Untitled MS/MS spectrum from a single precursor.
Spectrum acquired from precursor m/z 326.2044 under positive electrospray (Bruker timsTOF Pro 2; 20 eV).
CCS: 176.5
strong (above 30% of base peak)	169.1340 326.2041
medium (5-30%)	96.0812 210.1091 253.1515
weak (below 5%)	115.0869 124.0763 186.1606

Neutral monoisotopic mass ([M+H]+): 326.2044 - 1.0073 = 325.1971 Da
Within 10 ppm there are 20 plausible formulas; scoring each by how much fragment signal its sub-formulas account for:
C12H23N9O2 -1.1 ppm, 93%
C17H25F2N3O +1.7 ppm, 100%
C12H28FN5O2S +7.2 ppm, 99%
Fragment-based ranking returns C17H25F2N3O; error = +1.7 ppm, RDBE = 6.
Taking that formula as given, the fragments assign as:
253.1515 C14H19F2N2+, loss of C3H7NO
210.1091 C12H14F2N+, loss of C5H12N2O
169.1340 C9H17N2O+, loss of C8H9F2N
96.0812 C6H10N+, loss of C11H16F2N2O
In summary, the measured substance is C(C)(NC1CCN(CC(=O)N(C)C)CC1)c1cc(F)cc(F)c1, of composition C17H25F2N3O.
